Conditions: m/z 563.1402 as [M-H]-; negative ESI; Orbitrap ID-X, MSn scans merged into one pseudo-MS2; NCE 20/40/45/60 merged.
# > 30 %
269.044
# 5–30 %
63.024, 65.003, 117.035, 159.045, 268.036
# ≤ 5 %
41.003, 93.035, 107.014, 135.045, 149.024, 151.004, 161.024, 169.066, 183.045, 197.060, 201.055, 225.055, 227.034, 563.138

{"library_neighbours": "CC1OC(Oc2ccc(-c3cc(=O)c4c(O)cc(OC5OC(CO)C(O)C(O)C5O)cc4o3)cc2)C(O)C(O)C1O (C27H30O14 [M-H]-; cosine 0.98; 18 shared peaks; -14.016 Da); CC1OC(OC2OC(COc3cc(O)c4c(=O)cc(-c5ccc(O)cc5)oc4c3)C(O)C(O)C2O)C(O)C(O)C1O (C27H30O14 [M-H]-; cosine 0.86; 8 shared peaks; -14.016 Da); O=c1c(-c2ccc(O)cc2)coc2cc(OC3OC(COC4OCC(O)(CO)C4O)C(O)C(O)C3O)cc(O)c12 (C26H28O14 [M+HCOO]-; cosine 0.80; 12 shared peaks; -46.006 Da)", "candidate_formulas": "C26H28O14 (-0.8 ppm), C29H31Cl2FO6 (-1.2 ppm), C28H31ClF2N2O2S2 (-1.6 ppm), C28H34ClO6PS (-4.9 ppm), C35H16N8O (+4.9 ppm); 390 CHNOPSFCl formulas within 5 ppm", "formula": "C26H28O14", "fragments": "268.036 C15H8O5-, 225.055 C14H9O3-, 135.045 C8H7O2-, 117.035 C8H5O-, 107.014 C6H3O2-, 65.003 C4HO-, 63.024 C5H3-", "class": "Phenylpropanoids and polyketides > Flavonoids > Flavonoid glycosides", "np_class": "Shikimates and Phenylpropanoids / Flavonoids / Flavones", "smiles": "O=c1cc(-c2ccc(O)cc2)oc2cc(OC3OC(CO)C(O)C(O)C3OC3OCC(O)(CO)C3O)cc(O)c12", "name": "apiin", "reported_from": "Petroselinum crispum, Linum salsoloides and others"}
